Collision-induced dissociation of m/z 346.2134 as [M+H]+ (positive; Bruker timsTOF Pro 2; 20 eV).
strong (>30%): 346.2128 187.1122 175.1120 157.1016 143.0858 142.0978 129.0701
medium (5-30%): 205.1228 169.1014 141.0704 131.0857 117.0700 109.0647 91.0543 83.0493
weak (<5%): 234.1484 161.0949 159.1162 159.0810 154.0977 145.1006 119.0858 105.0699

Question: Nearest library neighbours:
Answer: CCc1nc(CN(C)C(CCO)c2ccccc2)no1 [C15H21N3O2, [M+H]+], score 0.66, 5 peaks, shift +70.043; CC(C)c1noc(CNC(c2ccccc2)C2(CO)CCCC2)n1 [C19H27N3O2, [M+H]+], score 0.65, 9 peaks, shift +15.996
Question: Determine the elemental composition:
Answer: C19H27N3O3
Question: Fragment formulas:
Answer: 175.1120 C12H15O+, 157.1016 C12H13+, 142.0978 C6H12N3O+
Question: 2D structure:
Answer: CCCc1nc(CNC(c2ccccc2)C2(CO)CCOCC2)no1
